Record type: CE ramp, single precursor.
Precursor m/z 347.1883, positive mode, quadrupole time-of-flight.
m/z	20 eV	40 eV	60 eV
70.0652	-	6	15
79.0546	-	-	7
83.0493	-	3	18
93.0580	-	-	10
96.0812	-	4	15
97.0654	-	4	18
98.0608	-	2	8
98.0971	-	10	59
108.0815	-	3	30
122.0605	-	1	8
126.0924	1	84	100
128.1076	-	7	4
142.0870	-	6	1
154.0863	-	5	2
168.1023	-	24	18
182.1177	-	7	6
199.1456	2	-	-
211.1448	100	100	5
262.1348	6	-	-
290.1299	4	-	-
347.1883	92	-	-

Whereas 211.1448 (C11H19N2O2+) is the most intense fragment under gentle conditions, 126.0924 (C7H12NO+) prevails under harsh ones.
Name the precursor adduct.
[M+H]+
Give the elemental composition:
C18H23FN4O2
Predicted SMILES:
O=C(NC1CC1)C(O)C1CCN(Cc2nc3c(F)cccc3[nH]2)CC1
